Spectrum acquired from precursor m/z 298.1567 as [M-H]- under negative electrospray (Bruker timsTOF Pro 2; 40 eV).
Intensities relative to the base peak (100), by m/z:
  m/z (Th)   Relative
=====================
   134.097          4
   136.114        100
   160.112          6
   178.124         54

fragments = 178.124 C11H16NO-, 160.112 C11H14N-, 136.114 C9H14N-, 134.097 C9H12N-
formula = C17H21N3O2
groups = urea, pyridine, piperidine, furan
smiles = Cc1ccc(C2CC(C)CCN2C(=O)Nc2ccncc2)o1
name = 4-methyl-2-(5-methylfuran-2-yl)-N-(pyridin-4-yl)piperidine-1-carboxamide
